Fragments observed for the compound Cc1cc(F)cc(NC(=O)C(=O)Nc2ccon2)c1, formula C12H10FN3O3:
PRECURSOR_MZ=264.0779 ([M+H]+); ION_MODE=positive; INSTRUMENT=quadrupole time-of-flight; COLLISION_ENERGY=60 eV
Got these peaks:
109.046:100 111.020:42 83.030:33 111.049:30 97.046:20 77.040:17 89.040:12 124.057:10 107.028:10 95.031:8
